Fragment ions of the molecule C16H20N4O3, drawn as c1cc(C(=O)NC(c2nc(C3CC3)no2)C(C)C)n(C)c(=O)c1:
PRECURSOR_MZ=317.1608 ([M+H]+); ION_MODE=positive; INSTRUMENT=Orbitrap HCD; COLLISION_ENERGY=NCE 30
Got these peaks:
large:
207.1127 [C11H15N2O2+],164.1070,136.0392 [C7H6NO2+],108.0443 [C6H6NO+]
medium:
317.1606 [C16H21N4O3+],165.1023 [C9H13N2O+]
small:
153.0657 [C7H9N2O2+],150.0786 [C8H10N2O+],122.0963,110.0600 [C6H8NO+],83.0603 [C4H7N2+]
